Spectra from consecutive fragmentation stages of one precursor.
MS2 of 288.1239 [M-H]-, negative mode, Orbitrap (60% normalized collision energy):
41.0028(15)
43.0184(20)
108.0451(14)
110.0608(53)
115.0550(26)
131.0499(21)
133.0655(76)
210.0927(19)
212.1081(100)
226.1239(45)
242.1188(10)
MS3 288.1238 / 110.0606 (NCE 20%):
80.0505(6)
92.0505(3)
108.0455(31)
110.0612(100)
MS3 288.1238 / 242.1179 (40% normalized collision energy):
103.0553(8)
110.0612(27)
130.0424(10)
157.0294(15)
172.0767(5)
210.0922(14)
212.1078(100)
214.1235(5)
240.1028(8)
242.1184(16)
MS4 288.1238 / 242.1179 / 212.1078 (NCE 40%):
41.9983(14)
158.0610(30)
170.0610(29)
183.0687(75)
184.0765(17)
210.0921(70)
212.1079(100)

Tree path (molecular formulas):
C16H18NO4-, minus C10H10O3 gives C6H8NO-
C16H18NO4-, minus CH2O2 gives C15H16NO2-, minus CH2O gives C14H14NO-
Which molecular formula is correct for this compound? C16H19NO4
Resolved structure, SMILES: O=C(O)C1CCCCN1C(=O)c1cccc2c1COCC2
